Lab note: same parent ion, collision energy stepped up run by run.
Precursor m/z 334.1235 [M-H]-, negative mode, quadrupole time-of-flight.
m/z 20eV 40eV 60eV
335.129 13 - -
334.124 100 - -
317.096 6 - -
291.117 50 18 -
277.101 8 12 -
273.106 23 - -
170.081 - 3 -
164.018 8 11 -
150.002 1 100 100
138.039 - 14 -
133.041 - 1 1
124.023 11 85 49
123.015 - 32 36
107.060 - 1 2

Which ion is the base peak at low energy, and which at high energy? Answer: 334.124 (C16H20N3O3S-) and 150.002 (C7H4NOS-), respectively.
1. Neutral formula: C16H21N3O3S
2. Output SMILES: C(C(=O)Nc1ccccc1SCC(N)=O)N1CCCCCC1=O
